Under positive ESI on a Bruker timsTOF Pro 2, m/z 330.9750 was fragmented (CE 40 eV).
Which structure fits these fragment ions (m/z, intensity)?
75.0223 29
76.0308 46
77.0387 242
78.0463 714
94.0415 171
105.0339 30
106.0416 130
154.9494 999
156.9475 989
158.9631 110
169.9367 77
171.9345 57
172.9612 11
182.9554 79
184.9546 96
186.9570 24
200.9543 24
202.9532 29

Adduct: [M+H]+
Precursor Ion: C11H12BrN2O3S+
Diagnostic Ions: 77.0387 = phenyl
Formula: C11H11BrN2O3S
Groups: methoxy, benzene ring, pyrazole, aryl bromide
Smiles: n1c(C)ccn1S(=O)(=O)c1cc(Br)ccc1OC
